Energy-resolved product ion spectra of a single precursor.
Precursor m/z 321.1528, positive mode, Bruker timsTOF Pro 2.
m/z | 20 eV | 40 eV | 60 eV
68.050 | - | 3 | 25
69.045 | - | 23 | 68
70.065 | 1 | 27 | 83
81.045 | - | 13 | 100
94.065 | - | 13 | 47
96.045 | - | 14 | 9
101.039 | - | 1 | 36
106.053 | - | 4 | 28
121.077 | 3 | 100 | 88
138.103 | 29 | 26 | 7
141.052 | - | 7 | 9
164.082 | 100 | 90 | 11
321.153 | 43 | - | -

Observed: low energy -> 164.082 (C8H10N3O+) base peak; high energy -> 81.045 (C4H5N2+) base peak.
adduct: [M+H]+
fragments: 164.082 C8H10N3O+; 138.103 C7H12N3+; 106.053 C6H6N2+; 101.039 C8H5+; 96.045 C5H6NO+; 94.065 C6H8N+; 81.045 C4H5N2+; 70.065 C4H8N+
formula: C16H18F2N4O
smiles: O=C(NCCc1cc(F)ccc1F)N1CCC(n2cccn2)C1
